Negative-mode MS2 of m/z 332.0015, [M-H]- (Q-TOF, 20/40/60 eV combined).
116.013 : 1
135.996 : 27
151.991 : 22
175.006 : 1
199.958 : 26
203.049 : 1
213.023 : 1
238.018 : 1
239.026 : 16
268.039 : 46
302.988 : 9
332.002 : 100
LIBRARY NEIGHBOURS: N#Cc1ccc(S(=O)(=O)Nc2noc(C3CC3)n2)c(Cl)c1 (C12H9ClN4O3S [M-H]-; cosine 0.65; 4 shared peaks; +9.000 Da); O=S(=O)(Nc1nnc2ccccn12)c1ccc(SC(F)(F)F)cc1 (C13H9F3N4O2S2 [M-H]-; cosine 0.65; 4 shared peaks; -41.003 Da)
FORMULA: C13H8ClN5O2S
SMILES: N#Cc1ccc(S(=O)(=O)Nc2ccc3[nH]nnc3c2)cc1Cl
NAME: N-(1H-1,2,3-benzotriazol-5-yl)-3-chloro-4-cyanobenzene-1-sulfonamide
